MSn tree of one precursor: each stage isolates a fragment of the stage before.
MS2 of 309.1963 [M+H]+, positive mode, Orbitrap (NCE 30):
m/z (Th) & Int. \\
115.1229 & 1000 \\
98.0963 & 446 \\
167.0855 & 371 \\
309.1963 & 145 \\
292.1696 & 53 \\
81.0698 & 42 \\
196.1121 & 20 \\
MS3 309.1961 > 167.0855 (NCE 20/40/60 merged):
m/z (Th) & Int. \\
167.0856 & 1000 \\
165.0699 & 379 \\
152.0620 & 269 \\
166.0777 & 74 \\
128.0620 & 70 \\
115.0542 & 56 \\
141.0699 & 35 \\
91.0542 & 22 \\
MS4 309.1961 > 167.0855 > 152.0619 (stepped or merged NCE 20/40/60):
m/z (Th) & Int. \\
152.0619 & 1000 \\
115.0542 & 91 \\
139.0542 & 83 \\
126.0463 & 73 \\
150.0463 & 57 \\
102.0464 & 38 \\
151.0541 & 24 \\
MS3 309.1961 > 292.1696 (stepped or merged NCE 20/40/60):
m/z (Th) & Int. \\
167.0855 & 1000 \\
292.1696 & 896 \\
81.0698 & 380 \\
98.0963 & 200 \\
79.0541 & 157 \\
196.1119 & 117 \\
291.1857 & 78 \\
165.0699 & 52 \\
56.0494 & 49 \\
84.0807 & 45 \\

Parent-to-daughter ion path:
C20H25N2O+ -(C7H14N2O)-> C13H11+ -(CH3)-> C12H8+
C20H25N2O+ -(H3N)-> C20H22NO+
Based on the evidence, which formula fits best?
C20H24N2O
In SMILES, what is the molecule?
CC1CC(CN)CN1C(=O)Cc1ccc(-c2ccccc2)cc1
